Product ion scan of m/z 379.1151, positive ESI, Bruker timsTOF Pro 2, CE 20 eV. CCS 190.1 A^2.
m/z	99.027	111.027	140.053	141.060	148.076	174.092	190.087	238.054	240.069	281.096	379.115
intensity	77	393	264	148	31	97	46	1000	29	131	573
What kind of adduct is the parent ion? [M+H]+. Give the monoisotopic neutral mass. 378.1072. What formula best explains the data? C18H22N2O3S2. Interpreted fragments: 238.054 C11H12NO3S+, 140.053 C7H10NS+, 111.027 C6H7S+. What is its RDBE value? 9. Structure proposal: CC(=O)N1c2ccc(S(=O)(=O)N(C)Cc3sccc3C)cc2CC1C.
